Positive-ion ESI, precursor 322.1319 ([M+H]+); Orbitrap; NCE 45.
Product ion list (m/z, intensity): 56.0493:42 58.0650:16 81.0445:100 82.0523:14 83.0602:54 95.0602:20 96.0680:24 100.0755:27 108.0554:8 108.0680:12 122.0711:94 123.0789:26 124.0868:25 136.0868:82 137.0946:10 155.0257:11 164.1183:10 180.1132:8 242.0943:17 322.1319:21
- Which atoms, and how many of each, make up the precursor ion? C16H21ClN3O2+
- Identify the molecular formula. C16H20ClN3O2
- What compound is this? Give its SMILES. Cc1ccc(Cl)c(OCC(O)CN2CCn3cncc3C2)c1
